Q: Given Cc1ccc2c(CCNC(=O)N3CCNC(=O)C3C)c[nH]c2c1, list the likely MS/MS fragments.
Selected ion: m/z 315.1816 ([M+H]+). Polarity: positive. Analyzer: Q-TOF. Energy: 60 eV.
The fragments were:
91.0552	5
113.0720	8 C5H9N2O+
115.0552	8 C9H7+
116.0623	7
117.0595	7 C8H7N+
129.0716	2 C10H9+
130.0667	4 C9H8N+
131.0803	9
142.0662	7 C10H8N+
143.0737	100 C10H9N+
156.0815	4 C11H10N+
157.0891	9 C11H11N+
158.0974	32 C11H12N+
CCS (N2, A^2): 172.6
